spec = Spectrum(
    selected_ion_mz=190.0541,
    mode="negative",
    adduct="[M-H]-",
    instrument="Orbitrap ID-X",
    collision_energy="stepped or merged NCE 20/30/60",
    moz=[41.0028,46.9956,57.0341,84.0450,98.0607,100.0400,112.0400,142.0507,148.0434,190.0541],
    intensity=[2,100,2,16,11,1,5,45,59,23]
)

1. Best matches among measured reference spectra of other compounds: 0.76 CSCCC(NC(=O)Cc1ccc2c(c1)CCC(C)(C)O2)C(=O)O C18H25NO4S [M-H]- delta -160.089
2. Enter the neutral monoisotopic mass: 191.0616
3. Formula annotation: C7H13NO3S
4. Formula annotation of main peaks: 148.0434 C5H10NO2S-; 142.0507 C6H8NO3-; 46.9956 CH3S-
5. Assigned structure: CSCCC(NC(C)=O)C(=O)O
6. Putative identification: N-Acetyl-L-methionine
